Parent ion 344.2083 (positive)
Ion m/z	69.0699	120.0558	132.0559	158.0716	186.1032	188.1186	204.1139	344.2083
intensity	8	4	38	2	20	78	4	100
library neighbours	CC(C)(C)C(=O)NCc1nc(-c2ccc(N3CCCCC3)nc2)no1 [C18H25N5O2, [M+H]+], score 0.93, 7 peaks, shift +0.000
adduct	[M+H]+
formula	C18H25N5O2
fragments	132.0559 C7H6N3+, 120.0558 C6H6N3+, 69.0699 C5H9+
rdbe	9
smiles	CCCCN(C)C(=O)c1nc(-c2ccnc(N3CCCCC3)c2)no1
name	N-BUTYL-N-METHYL-3-[2-(PIPERIDIN-1-YL)PYRIDIN-4-YL]-1,2,4-OXADIAZOLE-5-CARBOXAMIDE
instrument	Orbitrap ID-X
collision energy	merged NCE 20/45/60
